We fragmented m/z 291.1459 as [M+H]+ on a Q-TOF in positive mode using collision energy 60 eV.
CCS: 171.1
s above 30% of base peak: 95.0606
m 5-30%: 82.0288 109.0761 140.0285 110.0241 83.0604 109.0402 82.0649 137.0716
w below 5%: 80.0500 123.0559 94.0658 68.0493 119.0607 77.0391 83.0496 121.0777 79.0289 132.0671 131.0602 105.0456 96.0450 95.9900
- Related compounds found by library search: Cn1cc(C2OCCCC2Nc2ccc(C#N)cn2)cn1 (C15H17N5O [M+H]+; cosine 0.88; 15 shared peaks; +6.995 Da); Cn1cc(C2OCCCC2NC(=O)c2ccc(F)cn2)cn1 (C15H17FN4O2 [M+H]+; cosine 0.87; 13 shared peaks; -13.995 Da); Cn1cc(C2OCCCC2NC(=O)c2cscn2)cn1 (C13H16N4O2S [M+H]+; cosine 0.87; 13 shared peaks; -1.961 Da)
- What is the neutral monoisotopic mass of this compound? 290.1379
- Molecular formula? C14H18N4O3
- Translate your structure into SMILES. Cc1cc(C(=O)NC2CCCOC2c2cnn(C)c2)on1
